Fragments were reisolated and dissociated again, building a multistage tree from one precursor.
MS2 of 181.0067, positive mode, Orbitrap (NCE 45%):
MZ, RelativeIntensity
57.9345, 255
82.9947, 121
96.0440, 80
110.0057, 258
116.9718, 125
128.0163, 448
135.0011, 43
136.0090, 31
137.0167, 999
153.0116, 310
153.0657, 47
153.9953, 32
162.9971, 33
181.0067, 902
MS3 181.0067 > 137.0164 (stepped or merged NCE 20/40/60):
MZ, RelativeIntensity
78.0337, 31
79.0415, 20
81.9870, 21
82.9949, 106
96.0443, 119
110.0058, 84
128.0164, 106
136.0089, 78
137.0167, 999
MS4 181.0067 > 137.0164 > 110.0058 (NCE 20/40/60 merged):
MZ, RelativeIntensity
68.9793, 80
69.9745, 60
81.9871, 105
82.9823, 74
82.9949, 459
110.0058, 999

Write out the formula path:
C7H5N2O2S+ -(CO2)-> C6H5N2S+ -(CHN)-> C5H4NS+
Adduct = [M+H]+
Formula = C7H4N2O2S
Smiles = O=C(O)c1ccnc2ncsc12
